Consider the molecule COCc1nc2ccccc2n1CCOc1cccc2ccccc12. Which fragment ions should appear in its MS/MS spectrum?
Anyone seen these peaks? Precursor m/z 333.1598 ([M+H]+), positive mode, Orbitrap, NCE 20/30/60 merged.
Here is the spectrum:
[301.1337, 1.00] C20H17N2O+
[333.1595, 0.82] C21H21N2O2+
[175.0866, 0.59] C10H11N2O+
[157.0759, 0.25] C10H9N2+
[147.0551, 0.23] C8H7N2O+
[141.0697, 0.15] C11H9+
[131.0603, 0.14] C8H7N2+
[221.1076, 0.13]
